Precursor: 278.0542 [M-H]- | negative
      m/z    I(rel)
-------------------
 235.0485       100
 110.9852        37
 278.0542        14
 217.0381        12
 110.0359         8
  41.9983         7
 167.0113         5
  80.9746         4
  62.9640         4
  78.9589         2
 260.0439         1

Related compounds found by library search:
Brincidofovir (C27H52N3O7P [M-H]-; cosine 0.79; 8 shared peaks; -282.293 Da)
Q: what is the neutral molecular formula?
C8H14N3O6P
Loss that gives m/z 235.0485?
CHNO
Any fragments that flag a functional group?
78.9589 = metaphosphate, 41.9983 = cyanate
RDBE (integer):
4
Is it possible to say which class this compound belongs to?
Organoheterocyclic compounds > Diazines > Pyrimidines and pyrimidine derivatives
Molecular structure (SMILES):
Nc1ccn(CC(CO)OCP(=O)(O)O)c(=O)n1
What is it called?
Cidofovir
MS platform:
Orbitrap ID-X
Collision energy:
NCE 30
